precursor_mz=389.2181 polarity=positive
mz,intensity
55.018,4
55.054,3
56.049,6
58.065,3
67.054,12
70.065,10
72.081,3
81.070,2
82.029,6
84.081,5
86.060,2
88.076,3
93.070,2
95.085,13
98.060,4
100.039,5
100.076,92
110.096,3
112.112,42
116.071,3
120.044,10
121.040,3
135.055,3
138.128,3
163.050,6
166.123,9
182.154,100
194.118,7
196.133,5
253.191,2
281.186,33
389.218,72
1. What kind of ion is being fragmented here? [M+H]+
2. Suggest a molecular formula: C20H28N4O4
3. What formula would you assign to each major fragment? 182.154 C11H20NO+; 112.112 C7H14N+; 100.076 C5H10NO+; 95.085 C7H11+; 67.054 C5H7+
4. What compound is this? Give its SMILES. O=C(CCc1nc(-c2ccco2)no1)N1CCC(CCN2CCOCC2)CC1
5. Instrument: Orbitrap ID-X
6. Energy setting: merged NCE 20/45/60
